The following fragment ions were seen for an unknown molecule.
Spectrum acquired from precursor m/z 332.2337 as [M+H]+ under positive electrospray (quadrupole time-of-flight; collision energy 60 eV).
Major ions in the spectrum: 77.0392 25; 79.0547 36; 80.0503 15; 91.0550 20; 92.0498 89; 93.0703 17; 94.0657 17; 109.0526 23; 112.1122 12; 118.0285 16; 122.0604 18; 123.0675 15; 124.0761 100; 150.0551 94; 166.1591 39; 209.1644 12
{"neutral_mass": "331.2260", "precursor_ion": "C19H30N3O2+", "formula": "C19H29N3O2", "rdbe": "7", "groups": "amide, methoxy, tertiary amine, pyridine, piperidine", "smiles": "C1(NC(=O)Cc2ccc(OC)cn2)CCC2(CC1)CCN(C)CC2"}
